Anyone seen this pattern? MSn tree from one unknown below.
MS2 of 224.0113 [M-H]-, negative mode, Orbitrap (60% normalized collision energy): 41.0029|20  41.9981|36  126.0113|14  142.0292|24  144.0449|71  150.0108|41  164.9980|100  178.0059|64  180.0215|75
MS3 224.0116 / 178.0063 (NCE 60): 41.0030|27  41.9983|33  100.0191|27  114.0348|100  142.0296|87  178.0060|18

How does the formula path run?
C10H7ClNO3-, minus CH2O2 gives C9H5ClNO-
Formula	C10H8ClNO3
Smiles	O=C(O)CC1C(=O)Nc2ccc(Cl)cc21
